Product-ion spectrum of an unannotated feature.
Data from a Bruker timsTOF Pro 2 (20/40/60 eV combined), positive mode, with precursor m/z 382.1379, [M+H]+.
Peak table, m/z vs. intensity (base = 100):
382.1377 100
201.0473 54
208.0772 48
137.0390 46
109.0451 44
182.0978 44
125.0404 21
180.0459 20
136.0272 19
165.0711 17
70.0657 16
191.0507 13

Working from [M+H]+: M = 382.1379 - 1.0073 = 381.1306 Da.
Of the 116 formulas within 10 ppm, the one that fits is C18H18F3N3O3 (+1.6 ppm, RDBE 10).
Major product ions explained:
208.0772 C11H11FNO2+, loss of C7H8F2N2O
201.0473 C8H7F2N2O2+, loss of C10H12FNO
182.0978 C10H13FNO+, loss of C8H6F2N2O2
180.0459 C9H7FNO2+, loss of C9H12F2N2O
109.0451 C7H6F+, loss of C11H13F2N3O3; fluorobenzyl
Structure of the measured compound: N-[2-(2,2-difluoroethoxy)pyridin-3-yl]-3-(3-fluorophenoxy)pyrrolidine-1-carboxamide, C18H18F3N3O3, O=C(Nc1cccnc1OCC(F)F)N1CCC(Oc2cccc(F)c2)C1.
